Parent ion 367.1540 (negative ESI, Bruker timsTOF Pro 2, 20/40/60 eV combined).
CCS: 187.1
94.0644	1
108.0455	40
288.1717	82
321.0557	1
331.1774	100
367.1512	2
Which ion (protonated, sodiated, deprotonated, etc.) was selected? [M+Cl]-. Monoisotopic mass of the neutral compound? 332.1848. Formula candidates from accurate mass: C15H26F2N4S (-0.1 ppm), C17H32O2S2 (+0.7 ppm), C17H24N4O3 (-0.7 ppm), C11H25N8O2P (+2.4 ppm), C15H23F3N4O (+6.6 ppm); 25 CHNOPSFCl formulas within 10 ppm. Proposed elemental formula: C17H24N4O3. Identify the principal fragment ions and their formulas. 331.1774 C17H23N4O3-; 288.1717 C16H22N3O2-; 108.0455 C6H6NO-. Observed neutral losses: ClH (hydrogen chloride) to 331.1774. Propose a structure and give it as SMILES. O=C(NCc1cn(C2CC2)c(=O)[nH]c1=O)C12CCCCC1NCC2.
